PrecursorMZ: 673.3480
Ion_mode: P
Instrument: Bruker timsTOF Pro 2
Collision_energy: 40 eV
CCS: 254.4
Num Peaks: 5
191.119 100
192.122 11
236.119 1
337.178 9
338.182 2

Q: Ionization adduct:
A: [2M+H]+
Q: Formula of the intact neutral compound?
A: C18H20N6O
Q: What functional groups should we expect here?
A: amide; aniline nitrogen; benzene ring
Q: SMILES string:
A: c1cc(NCc2nnnn2-c2ccccc2)ccc1CC(=O)N(C)C
